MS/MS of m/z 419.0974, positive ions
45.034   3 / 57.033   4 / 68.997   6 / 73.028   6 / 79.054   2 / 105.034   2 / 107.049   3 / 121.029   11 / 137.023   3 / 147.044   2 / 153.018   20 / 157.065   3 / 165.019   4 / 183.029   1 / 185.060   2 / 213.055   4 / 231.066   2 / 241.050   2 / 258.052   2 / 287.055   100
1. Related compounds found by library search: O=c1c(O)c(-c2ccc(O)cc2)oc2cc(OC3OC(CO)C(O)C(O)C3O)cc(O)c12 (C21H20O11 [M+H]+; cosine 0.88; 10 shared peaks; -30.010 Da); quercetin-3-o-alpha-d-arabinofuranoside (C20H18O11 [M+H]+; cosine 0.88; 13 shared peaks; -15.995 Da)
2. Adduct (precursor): [M+H]+
3. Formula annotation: C20H18O10
4. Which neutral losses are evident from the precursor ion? C5H8O4 (an anhydropentose) to 287.055
5. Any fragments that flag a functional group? 153.018 = flavonoid A-ring RDA ion (1,3A+)
6. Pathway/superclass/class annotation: Shikimates and Phenylpropanoids > Flavonoids
7. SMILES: O=c1c(OC2OCC(O)C(O)C2O)c(-c2ccc(O)cc2)oc2cc(O)cc(O)c12
8. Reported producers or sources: Rosa gallica, Rosa chinensis
9. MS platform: Orbitrap ID-X, MSn scans merged into one pseudo-MS2
10. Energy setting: merged NCE 15/20/40/60
